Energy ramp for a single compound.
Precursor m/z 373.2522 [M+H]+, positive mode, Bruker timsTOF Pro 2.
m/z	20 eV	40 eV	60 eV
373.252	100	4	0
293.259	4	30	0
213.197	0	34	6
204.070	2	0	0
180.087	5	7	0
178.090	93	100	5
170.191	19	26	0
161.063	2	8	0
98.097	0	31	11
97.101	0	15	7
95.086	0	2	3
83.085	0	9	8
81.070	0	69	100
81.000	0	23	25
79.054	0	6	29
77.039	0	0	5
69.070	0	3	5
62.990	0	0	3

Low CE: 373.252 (C19H37N2O3S+) most intense. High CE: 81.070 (C6H9+) most intense.
1. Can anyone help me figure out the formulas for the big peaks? 293.259 C18H33N2O+; 213.197 C12H25N2O+; 178.090 C7H16NO2S+; 170.191 C11H24N+; 98.097 C6H12N+; 97.101 C7H13+; 81.070 C6H9+; 81.000 CH5O2S+
2. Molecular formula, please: C19H36N2O3S
3. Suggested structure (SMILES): C1(NC(=O)NCCC2CC(C)CC(C)(C)C2)CCCC(S(C)(=O)=O)C1
4. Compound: 1-(3-methanesulfonylcyclohexyl)-3-[2-(3,3,5-trimethylcyclohexyl)ethyl]urea
